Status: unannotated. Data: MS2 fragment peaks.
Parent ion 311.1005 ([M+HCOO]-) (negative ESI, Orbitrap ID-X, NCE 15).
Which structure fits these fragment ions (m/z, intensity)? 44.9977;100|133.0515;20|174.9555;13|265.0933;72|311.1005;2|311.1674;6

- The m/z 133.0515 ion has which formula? C6H5N4-
- Can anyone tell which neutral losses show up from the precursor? CH2O2 (formic acid from the adduct) to 265.0933
- Give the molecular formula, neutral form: C11H14N4O4
- What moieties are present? alcohol, aniline nitrogen, pyrimidine
- Write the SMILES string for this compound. Nc1ncnc2c1ccn2C1OC(CO)C(O)C1O
- Compound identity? tubercidin
- Most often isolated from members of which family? Streptomycetaceae
